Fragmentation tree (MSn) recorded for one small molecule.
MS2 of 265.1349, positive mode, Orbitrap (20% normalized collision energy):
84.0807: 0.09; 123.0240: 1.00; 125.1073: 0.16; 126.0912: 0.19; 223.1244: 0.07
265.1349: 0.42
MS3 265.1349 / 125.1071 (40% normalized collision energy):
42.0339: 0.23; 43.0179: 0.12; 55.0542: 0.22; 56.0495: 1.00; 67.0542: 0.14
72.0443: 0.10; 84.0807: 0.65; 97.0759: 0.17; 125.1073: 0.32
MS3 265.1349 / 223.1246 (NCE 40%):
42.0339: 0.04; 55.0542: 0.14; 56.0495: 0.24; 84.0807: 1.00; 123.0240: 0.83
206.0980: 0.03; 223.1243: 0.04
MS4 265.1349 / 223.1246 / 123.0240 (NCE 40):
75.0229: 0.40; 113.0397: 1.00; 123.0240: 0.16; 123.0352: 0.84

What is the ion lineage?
C14H18FN2O2+, minus C7H5FO2 gives C7H13N2+
C14H18FN2O2+, minus C2H2O gives C12H16FN2O+, minus C5H12N2 gives C7H4FO+
{"adduct": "[M+H]+", "formula": "C14H17FN2O2", "smiles": "CC(=O)N1CCC(NC(=O)c2ccc(F)cc2)CC1"}
